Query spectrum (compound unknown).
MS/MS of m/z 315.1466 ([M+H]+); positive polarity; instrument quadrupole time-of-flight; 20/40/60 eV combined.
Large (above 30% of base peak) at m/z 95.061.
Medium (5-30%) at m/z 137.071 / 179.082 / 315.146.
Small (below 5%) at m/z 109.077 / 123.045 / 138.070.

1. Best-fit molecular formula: C16H18N4O3
2. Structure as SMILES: COc1ccc(-c2noc(CCc3cnn(C)c3)n2)c(OC)c1
3. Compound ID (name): 3-(2,4-dimethoxyphenyl)-5-[2-(1-methyl-1H-pyrazol-4-yl)ethyl]-1,2,4-oxadiazole
